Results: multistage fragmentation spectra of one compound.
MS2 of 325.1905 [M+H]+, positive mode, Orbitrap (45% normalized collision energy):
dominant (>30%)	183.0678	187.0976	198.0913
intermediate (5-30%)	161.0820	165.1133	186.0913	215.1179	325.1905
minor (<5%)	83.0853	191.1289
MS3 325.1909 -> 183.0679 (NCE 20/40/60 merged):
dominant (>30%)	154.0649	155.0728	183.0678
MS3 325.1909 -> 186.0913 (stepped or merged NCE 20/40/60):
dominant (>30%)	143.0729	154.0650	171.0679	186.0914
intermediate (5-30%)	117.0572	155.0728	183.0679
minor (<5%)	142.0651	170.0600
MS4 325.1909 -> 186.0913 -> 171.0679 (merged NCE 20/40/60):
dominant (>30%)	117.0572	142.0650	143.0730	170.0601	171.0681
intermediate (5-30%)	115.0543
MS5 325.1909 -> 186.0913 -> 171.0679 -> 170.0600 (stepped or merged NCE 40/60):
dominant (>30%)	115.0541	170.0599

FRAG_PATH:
C20H25N2O2+ -(C8H16NO)-> C12H9NO+
C20H25N2O2+ -(C8H13NO)-> C12H12NO+ -(CH3)-> C11H9NO+ -(H)-> C11H8NO+
formula	C20H24N2O2
name	2-CYCLOPENTYL-N-{[2-(4-METHOXYPHENYL)PYRIDIN-3-YL]METHYL}ACETAMIDE
smiles	COc1ccc(-c2ncccc2CNC(=O)CC2CCCC2)cc1
